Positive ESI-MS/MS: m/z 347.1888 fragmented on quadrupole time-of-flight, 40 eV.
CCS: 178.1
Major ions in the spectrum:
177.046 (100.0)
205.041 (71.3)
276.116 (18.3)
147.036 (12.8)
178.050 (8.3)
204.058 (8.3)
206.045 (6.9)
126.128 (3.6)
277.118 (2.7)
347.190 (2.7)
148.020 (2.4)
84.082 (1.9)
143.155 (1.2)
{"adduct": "[M+H]+", "formula": "C18H23FN4O2", "fragments": "276.116 C14H15FN3O2+; 205.041 C10H6FN2O2+; 177.046 C9H6FN2O+", "neutral_losses": "C4H9N (pyrrolidine) to 276.116", "smiles": "CC(CNC(=O)Cn1cnc2ccc(F)cc2c1=O)CN1CCCC1"}
